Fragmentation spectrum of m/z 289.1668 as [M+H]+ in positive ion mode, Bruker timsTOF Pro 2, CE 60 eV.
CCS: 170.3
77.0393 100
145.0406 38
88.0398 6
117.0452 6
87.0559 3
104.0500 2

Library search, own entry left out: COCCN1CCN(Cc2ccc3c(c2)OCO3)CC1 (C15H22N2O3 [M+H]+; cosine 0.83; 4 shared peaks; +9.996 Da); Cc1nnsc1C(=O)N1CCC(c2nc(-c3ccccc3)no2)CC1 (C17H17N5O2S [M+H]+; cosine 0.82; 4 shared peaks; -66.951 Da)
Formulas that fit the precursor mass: C10H23F3N4S (-0.1 ppm), C7H22ClFN8O (+2.1 ppm), C15H20N4O2 (+3.1 ppm), C15H28OS2 (+4.7 ppm), C10H21ClN8 (+6.1 ppm); 16 CHNOPSFCl formulas within 10 ppm
Based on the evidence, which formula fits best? C15H20N4O2
In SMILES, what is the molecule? N(C)(CC(=O)NC(C)(C)C)c1nc(-c2ccccc2)no1
